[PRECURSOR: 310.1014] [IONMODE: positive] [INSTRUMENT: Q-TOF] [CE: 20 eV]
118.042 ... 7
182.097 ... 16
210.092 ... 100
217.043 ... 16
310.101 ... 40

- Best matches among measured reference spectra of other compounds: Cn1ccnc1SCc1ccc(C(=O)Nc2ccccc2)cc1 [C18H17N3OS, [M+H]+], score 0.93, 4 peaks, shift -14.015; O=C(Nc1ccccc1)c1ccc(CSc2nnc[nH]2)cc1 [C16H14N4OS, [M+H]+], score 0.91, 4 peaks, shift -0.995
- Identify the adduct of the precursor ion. [M+H]+
- Possible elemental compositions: C17H15N3OS (+1.7 ppm), C7H19ClF2N5O2P (+2.7 ppm), C15H17FNO3P (+3.6 ppm), C22H12FN (-4.1 ppm); 48 CHNOPSFCl formulas within 10 ppm
- Which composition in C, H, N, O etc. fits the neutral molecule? C17H15N3OS
- What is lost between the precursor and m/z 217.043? C6H7N
- Which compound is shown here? 4-[(1H-imidazol-2-ylsulfanyl)methyl]-N-phenylbenzamide
- Candidate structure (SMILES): O=C(Nc1ccccc1)c1ccc(CSc2ncc[nH]2)cc1
